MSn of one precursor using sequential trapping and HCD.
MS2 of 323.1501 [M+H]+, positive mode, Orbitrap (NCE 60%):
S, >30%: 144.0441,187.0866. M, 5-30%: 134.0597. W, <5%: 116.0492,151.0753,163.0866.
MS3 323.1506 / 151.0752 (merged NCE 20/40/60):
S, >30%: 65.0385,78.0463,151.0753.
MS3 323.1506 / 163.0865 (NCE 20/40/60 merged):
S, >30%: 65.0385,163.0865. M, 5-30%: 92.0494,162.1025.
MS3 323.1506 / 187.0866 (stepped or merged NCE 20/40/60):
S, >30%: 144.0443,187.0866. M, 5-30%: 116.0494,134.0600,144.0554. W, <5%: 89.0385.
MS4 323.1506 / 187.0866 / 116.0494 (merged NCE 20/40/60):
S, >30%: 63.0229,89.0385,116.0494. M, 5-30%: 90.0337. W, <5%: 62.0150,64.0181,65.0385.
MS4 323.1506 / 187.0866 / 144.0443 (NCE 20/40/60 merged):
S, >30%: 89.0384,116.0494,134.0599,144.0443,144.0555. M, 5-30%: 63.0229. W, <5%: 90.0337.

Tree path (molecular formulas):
C18H19N4O2+, minus C9H8N2O gives C9H11N2O+
C18H19N4O2+, minus C7H8N2O gives C11H11N2O+, minus C3H5NO gives C8H6N+
C18H19N4O2+, minus C7H8N2O gives C11H11N2O+, minus C2H5N gives C9H6NO+
- Molecular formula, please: C18H18N4O2
- What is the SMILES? O=C(NCCn1cnc(C2CC2)cc1=O)c1ccc2cc[nH]c2c1
